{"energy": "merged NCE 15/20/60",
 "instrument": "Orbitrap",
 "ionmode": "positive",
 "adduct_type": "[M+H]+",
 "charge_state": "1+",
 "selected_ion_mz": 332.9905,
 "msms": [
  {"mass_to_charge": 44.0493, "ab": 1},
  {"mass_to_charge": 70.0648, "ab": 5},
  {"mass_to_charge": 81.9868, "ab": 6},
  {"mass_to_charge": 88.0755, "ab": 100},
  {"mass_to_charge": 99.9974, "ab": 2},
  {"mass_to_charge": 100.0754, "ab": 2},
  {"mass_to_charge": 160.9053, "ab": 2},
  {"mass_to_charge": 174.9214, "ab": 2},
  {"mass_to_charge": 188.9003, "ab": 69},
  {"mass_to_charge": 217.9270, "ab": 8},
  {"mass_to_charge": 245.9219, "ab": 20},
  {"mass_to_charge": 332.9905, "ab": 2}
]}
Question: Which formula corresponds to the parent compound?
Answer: C11H13BrN2O3S
Question: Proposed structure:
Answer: O=C(NCC(=O)N1CCOCC1)c1csc(Br)c1
